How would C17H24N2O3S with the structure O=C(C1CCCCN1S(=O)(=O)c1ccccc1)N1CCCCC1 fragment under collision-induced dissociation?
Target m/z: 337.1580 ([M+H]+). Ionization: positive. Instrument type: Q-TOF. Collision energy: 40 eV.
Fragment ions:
>30%: 77.0390,141.0010,224.0744
